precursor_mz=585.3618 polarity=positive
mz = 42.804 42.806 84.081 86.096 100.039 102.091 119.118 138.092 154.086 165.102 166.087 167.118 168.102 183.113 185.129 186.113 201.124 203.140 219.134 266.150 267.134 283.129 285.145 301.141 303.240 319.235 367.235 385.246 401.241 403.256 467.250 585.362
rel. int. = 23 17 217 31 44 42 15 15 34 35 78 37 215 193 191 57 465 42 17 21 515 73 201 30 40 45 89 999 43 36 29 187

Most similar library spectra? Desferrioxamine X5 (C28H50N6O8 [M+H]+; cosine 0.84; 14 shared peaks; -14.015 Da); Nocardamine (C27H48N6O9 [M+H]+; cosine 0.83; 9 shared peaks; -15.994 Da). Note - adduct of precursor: [M+H]+. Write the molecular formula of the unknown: C27H48N6O8. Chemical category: Phenylpropanoids and polyketides / Macrolactams. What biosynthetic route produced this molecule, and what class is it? Amino acids and Peptides / Oligopeptides. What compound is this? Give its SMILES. O=C1CCC(=O)NCCCCCN(O)C(=O)CCC(=O)NCCCCCN(O)C(=O)CCC(=O)NCCCCCN1. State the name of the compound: dehydroxynocardamine. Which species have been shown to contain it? Streptomyces lividans. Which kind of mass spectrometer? Orbitrap ID-X. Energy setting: NCE 30%.
